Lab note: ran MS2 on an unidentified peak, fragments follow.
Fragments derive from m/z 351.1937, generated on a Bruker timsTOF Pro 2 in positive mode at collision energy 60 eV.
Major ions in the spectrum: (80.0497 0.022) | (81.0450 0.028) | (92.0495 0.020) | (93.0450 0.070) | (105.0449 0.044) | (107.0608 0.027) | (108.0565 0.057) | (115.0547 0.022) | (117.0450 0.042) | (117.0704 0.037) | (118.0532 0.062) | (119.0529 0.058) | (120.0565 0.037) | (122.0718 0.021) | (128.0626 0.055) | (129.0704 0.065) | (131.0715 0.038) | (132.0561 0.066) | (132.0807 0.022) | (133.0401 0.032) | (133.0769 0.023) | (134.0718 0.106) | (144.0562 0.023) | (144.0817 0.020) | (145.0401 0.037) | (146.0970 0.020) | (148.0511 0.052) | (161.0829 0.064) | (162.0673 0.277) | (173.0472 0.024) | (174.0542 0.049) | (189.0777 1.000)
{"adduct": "[M+H]+", "neutral_mass": "350.1855", "precursor_ion": "C19H23N6O+", "fragments": "189.0777 C9H9N4O+, 162.0673 C8H8N3O+, 134.0718 C7H8N3+, 132.0561 C7H6N3+, 93.0450 C5H5N2+", "formula": "C19H22N6O", "rdbe": "12", "groups": "amide; secondary amine; benzene ring; pyrazole", "smiles": "Cc1nn(C)c(-n2cccn2)c1C(=O)NCC1NCCc2ccccc21", "name": "2',5'-dimethyl-N-[(1,2,3,4-tetrahydroisoquinolin-1-yl)methyl]-2'H-[1,3'-bipyrazole]-4'-carboxamide"}
